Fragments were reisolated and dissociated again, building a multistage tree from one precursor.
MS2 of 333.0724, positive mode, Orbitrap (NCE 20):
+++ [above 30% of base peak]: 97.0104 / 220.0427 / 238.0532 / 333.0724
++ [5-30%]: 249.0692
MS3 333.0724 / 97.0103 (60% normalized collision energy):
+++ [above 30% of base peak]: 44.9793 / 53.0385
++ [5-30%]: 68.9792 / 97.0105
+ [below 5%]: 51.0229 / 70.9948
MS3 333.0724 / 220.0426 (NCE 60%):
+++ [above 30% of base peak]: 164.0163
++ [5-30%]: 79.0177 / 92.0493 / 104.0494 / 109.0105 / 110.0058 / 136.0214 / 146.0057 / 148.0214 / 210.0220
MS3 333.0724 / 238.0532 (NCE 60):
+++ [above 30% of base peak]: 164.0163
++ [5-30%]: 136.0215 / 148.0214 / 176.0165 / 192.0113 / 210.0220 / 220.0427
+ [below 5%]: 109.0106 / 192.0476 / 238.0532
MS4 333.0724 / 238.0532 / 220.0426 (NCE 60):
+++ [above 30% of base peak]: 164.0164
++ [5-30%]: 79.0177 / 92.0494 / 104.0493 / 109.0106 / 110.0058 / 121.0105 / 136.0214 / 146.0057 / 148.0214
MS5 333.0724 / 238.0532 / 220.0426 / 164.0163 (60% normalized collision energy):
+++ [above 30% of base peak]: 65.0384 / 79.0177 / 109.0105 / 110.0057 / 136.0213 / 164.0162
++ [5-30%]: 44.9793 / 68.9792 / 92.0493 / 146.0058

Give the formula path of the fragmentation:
C16H17N2O2S2+, minus C11H12N2O2S gives C5H5S+
C16H17N2O2S2+, minus C5H7NS gives C11H10NO2S+
{"adduct": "[M+H]+", "formula": "C16H16N2O2S2", "smiles": "CCn1ccc2sc(C)c(C(=O)NCc3cccs3)c2c1=O", "name": "5-ETHYL-2-METHYL-4-OXO-N-[(THIOPHEN-2-YL)METHYL]-4H,5H-THIENO[3,2-C]PYRIDINE-3-CARBOXAMIDE"}
